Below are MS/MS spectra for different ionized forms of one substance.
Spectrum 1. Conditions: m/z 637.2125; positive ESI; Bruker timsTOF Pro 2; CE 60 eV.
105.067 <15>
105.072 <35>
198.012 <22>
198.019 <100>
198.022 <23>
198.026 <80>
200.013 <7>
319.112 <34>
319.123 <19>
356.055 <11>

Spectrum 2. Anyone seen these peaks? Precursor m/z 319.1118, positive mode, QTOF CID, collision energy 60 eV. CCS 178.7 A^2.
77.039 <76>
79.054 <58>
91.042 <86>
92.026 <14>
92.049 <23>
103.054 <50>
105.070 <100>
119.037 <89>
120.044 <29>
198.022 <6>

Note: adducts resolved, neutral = 318.1026 from 637.2125 as [2M+H]+, 318.1045 from 319.1118 as [M+H]+.
What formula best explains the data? C16H18N2O3S
Major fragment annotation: from the [M+H]+ precursor, 119.037 C7H5NO+, 105.070 C8H9+, 91.042 C6H5N+, 79.054 C6H7+, 77.039 C6H5+
Top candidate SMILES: CS(=O)(=O)Nc1ccc(C(=O)NCCc2ccccc2)cc1
